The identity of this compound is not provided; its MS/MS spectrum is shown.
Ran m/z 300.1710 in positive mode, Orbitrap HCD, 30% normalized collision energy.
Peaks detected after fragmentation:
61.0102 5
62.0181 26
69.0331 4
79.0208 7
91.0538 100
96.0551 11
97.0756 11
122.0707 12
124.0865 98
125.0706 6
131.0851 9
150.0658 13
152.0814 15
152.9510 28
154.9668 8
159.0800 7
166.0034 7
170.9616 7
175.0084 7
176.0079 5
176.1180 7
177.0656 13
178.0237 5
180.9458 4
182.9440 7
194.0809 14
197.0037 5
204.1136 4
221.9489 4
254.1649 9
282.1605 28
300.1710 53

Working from [M+H]+: M = 300.1710 - 1.0073 = 299.1637 Da.
12 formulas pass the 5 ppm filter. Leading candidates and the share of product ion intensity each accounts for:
C10H21N9S -1.1 ppm, 60%
C17H21N3O2 +1.2 ppm, 71%
C14H22FN3O3 -2.7 ppm, 70%
C12H22ClN7 +4.0 ppm, 59%
C15H26NO3P -4.4 ppm, 33%
Rather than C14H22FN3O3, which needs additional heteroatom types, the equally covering C17H21N3O2 is selected (+1.2 ppm, RDBE 9).
Subformula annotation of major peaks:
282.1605 C17H20N3O+, loss of water (H2O)
177.0656 C9H9N2O2+, loss of C8H13N
152.0814 C7H10N3O+, loss of C10H12O
150.0658 C7H8N3O+, loss of C10H14O
124.0865 C6H10N3+, loss of C11H12O2
122.0707 C6H8N3+, loss of C11H14O2
97.0756 C5H9N2+, loss of C12H13NO2
96.0551 C4H6N3+, loss of C13H16O2
91.0538 C7H7+, loss of C10H15N3O2; benzyl/tropylium
Fragmentation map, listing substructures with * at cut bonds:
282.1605 *C(C)(CCc1ccccc1)C(=O)N1CCCc2[nH]ncc21
152.0814 *C(=O)N1CCCc2[nH]ncc21
150.0658 *C(=O)N1CCCc2[nH]ncc21
124.0865 *N1CCCc2[nH]ncc21
These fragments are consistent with 2-hydroxy-2-methyl-4-phenyl-1-{2H,4H,5H,6H,7H-pyrazolo[4,3-b]pyridin-4-yl}butan-1-one, C17H21N3O2 (CC(O)(CCc1ccccc1)C(=O)N1CCCc2[nH]ncc21).
